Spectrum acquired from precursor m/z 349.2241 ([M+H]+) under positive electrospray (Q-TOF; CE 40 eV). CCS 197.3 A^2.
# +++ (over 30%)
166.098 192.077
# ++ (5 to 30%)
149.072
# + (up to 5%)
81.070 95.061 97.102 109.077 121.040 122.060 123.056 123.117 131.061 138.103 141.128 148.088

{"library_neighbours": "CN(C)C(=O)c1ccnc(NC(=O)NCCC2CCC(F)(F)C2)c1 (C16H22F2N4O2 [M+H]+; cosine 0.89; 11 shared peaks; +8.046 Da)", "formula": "C18H28N4O3", "precursor_ion": "C18H29N4O3+", "fragments": "192.077 C9H10N3O2+; 166.098 C8H12N3O+; 149.072 C8H9N2O+", "groups": "amide, urea, pyridine", "smiles": "CN(C)C(=O)c1ccnc(NC(=O)NCC(C)(C)C2CCOCC2)c1"}
